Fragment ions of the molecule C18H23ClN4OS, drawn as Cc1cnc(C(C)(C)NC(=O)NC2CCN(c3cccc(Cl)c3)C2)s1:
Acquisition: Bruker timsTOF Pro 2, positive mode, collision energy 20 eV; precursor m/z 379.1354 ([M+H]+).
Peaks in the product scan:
379.137 10
240.091 3
223.064 5
197.085 14
183.059 15
157.080 25
140.053 100
Collision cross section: 192.0
